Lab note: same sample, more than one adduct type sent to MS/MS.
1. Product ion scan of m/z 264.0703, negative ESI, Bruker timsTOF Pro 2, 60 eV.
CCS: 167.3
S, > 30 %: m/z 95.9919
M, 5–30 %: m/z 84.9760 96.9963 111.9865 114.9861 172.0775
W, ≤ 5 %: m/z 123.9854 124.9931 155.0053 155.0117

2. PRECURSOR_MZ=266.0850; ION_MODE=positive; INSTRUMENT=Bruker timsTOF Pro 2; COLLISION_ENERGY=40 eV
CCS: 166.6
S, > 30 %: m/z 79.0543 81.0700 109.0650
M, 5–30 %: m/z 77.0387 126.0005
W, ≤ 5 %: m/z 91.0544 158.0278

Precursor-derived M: 265.0776 from 264.0703 as [M-H]-, 265.0777 from 266.0850 as [M+H]+.
Formula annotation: C13H15NO3S. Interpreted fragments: from the [M+H]+ precursor, 126.0005 C5H4NOS+; 109.0650 C7H9O+; 81.0700 C6H9+; 79.0543 C6H7+; 77.0387 C6H5+. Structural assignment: c1c(C(=O)OC)csc1NC(=O)C1C2CCCC21. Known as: methyl 5-{bicyclo[3.1.0]hexane-6-amido}thiophene-3-carboxylate.
